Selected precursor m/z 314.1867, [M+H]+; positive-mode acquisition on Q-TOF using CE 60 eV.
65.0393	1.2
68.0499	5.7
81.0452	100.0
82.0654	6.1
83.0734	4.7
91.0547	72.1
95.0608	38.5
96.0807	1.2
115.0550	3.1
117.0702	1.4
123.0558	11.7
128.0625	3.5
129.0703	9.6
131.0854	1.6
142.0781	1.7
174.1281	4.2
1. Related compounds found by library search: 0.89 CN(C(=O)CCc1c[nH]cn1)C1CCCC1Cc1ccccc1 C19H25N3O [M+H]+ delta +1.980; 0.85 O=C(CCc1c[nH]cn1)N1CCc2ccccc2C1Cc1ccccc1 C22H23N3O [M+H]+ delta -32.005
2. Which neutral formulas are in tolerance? C18H23N3O2 (+1.3 ppm), C12H29Cl2N5 (-1.8 ppm), C11H28FN5S2 (+7.7 ppm); 26 CHNOPSFCl formulas within 10 ppm
3. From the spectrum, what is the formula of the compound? C18H23N3O2
4. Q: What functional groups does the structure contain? amide, alcohol, benzene ring, pyrrolidine, imidazole
5. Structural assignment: O=C(CCc1c[nH]cn1)N1CCCC1(CO)Cc1ccccc1
